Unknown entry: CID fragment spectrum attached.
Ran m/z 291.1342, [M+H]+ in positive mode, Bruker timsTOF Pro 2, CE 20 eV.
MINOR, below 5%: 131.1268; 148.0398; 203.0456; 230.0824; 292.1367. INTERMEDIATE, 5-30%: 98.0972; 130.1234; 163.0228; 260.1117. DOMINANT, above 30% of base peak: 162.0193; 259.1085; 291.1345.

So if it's [M+H]+, the molecule itself is 291.1342 - 1.0073 = 290.1269 Da.
Formula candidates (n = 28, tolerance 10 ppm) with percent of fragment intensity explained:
C15H18N2O4 +0.9 ppm, 92%
C8H18N8O2S -1.4 ppm, 91%
C10H19ClN6O2 +3.9 ppm, 91%
Consensus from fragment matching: C15H18N2O4 (+0.9 ppm error, RDBE 8).
So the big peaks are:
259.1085 C14H15N2O3+, loss of methanol (CH4O)
162.0193 C8H4NO3+, loss of C7H15NO
130.1234 C7H16NO+, loss of C8H3NO3
98.0972 C6H12N+, loss of C9H7NO4
These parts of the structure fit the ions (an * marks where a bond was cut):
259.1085 *C1CCCN(C(=O)c2ccc3oc(=O)[nH]c3c2)CC1
162.0193 *C(=O)c1ccc2oc(=O)[nH]c2c1
130.1234 *N1CCCC(OC)CC1
98.0972 *C1CCCN(*)CC1
So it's o1c(=O)[nH]c2cc(C(=O)N3CCCC(OC)CC3)ccc12, which fits C15H18N2O4.
